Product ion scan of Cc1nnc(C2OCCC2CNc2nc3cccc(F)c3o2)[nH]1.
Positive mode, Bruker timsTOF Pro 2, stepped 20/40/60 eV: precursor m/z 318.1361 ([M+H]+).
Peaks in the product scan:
# Tall [above 30% of base peak]
165.0471 166.0988 318.1373
# Medium [5-30%]
136.0881 148.0882 154.0987
# Short [below 5%]
78.0345 83.0298 83.0501 95.0300 95.0613 96.0566 111.0251 112.0514 124.0878 137.0282 138.0361 138.1036 153.0472
CCS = 169.7
